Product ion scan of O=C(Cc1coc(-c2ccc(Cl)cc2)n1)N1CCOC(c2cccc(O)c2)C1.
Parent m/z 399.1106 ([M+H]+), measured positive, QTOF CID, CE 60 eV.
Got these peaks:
m/z | 相対強度 %
91.0544 | 14
101.0390 | 9
102.0466 | 19
107.0495 | 11
111.0000 | 21
127.0547 | 9
133.0527 | 5
134.0603 | 5
135.0681 | 9
137.0156 | 100
138.9957 | 29
164.0268 | 13
CCS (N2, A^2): 200.1
